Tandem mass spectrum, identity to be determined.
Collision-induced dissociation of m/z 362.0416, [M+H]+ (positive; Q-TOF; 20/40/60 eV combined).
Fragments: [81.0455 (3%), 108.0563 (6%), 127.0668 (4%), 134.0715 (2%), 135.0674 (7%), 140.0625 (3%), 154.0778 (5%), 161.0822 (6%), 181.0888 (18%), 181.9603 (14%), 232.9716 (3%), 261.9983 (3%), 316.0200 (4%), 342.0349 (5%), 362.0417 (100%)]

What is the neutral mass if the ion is [M+H]+? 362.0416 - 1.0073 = 361.0343 Da.
The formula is C15H13BrFN5 (+1.4 ppm, RDBE 11).
Top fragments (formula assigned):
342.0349 C15H13BrN5+, loss of hydrogen fluoride (FH)
316.0200 C13H11BrN5+, loss of C2H3F
108.0563 C5H6N3+, loss of C10H8BrFN2
81.0455 C4H5N2+, loss of C11H9BrFN3
Candidate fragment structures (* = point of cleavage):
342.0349 *CCn1cc(Nc2ccnc(-c3ccc(Br)cc3)n2)cn1
316.0200 *n1cc(Nc2ccnc(-c3ccc(Br)cc3)n2)cn1
108.0563 *CCn1cc(N*)cn1
81.0455 *Cn1cc(*)cn1
The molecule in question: 2-(4-bromophenyl)-N-[1-(2-fluoroethyl)-1H-pyrazol-4-yl]pyrimidin-4-amine (C15H13BrFN5), SMILES FCCn1cc(Nc2ccnc(-c3ccc(Br)cc3)n2)cn1.
